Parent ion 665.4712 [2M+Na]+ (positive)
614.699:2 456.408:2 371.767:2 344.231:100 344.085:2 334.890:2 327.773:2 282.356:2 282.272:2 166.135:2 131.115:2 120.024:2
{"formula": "C18H31N3O2", "precursor_ion": "C36H62N6NaO4+", "fragments": "344.231 C18H31N3NaO2+", "smiles": "CN(CCN(CCN1CCCCC1)C(=O)C1CC1)C(=O)C1CC1", "instrument": "Bruker timsTOF Pro 2", "collision_energy": "20 eV", "ccs": "267.7"}
